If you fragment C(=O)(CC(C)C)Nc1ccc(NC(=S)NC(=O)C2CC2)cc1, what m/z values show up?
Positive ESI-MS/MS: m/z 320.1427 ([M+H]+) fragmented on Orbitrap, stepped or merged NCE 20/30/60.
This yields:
41.039;0.06 <C3H5+>
43.054;0.03 <C3H7+>
44.013;0.19 <CH2NO+>
57.070;0.25 <C4H9+>
69.033;0.24 <C4H5O+>
85.065;0.05 <C5H9O+>
86.060;0.65 <C4H8NO+>
92.049;0.04 <C6H6N+>
93.057;0.42 <C6H7N+>
109.076;0.21 <C6H9N2+>
124.021;0.07
134.071;0.02
151.032;0.15 <C7H7N2S+>
176.107;0.03 <C11H14NO+>
177.102;0.04 <C10H13N2O+>
193.134;0.38 <C11H17N2O+>
218.129;0.04
235.090;0.72 <C12H15N2OS+>
252.117;1.00 <C12H18N3OS+>
320.143;0.18 <C16H22N3O2S+>
